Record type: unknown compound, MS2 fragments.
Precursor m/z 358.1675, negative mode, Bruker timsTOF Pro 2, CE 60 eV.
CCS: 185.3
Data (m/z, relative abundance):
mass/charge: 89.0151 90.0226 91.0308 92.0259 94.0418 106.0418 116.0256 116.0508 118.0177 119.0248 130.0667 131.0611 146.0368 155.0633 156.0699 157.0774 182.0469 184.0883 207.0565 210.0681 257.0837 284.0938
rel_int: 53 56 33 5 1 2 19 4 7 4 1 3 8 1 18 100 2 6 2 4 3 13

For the [M-H]- case the neutral comes to 358.1675 + 1.0073 = 359.1748 Da.
10 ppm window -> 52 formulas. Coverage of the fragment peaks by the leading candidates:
C21H21N5O +0.5 ppm, 100%
C13H25N7O3S +2.3 ppm, 98%
C18H22FN5O2 -2.7 ppm, 95%
C19H26N3O2P -4.1 ppm, 95%
C14H26N5O4P +7.1 ppm, 96%
On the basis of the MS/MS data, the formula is C21H21N5O (+0.5 ppm; 14 rings and double bonds).
My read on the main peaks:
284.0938 C17H10N5-, loss of C4H10O
184.0883 C11H10N3-, loss of C10H10N2O
157.0774 C10H9N2-, loss of C11H11N3O
156.0699 C10H8N2-, loss of C11H12N3O
146.0368 C7H4N3O-, loss of C14H16N2
116.0256 C6H2N3-, loss of C15H18N2O
91.0308 C5H3N2-, loss of C16H17N3O
90.0226 C5H2N2-, loss of C16H18N3O
89.0151 C5HN2-, loss of C16H19N3O
Portions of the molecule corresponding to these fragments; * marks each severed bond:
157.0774 *c1nccn1Cc1ccccc1
156.0699 *c1nccn1Cc1ccccc1
146.0368 *CN(*)C(=O)c1ccc(C#N)[nH]1
91.0308 *c1ccc(C#N)[nH]1
Pretty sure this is CC1(C)CN(C(=O)c2ccc(C#N)[nH]2)C1c1nccn1Cc1ccccc1 - formula checks out as C21H21N5O.
